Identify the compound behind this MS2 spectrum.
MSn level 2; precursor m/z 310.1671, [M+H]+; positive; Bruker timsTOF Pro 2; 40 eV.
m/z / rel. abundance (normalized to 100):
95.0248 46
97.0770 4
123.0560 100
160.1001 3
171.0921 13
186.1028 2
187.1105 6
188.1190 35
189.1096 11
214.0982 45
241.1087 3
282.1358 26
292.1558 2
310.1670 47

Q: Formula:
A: C17H19N5O
Q: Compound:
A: N-[3-(4,5-dimethyl-1H-imidazol-2-yl)phenyl]-1-ethyl-1H-pyrazole-4-carboxamide
Q: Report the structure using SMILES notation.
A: CCn1cc(C(=O)Nc2cccc(-c3nc(C)c(C)[nH]3)c2)cn1
